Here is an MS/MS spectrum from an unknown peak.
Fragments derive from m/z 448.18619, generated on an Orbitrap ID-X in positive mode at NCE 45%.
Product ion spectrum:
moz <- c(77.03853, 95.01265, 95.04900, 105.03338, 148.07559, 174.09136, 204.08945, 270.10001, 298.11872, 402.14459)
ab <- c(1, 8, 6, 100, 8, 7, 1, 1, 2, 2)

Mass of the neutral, [M+H]+ basis: 448.18619 - 1.0073 = 447.1789 Da
Entry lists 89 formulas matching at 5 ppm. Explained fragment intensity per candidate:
C15H23F2N9O5 -0.2 ppm, 100%
C20H26ClN7O3 +0.8 ppm, 100%
C25H25N3O5 -1.1 ppm, 100%
Coverage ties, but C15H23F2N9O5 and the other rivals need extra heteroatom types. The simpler C25H25N3O5 is right (-1.1 ppm; RDBE 15).
Key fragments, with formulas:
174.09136 C11H12NO+, loss of C14H14N2O4
148.07559 C9H10NO+, loss of C16H16N2O4
105.03338 C7H5O+, loss of C18H21N3O4; benzoyl
95.01265 C5H3O2+, loss of C20H23N3O3
The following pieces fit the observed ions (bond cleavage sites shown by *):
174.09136 *CCN(CC*)C(=O)c1ccccc1
105.03338 *C(=O)c1ccccc1
95.01265 *C(=O)c1ccco1
Assigned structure CCOC(=O)c1ccc(N2CCN(C(=O)c3ccccc3)CC2)c(NC(=O)c2ccco2)c1; molecular formula C25H25N3O5.
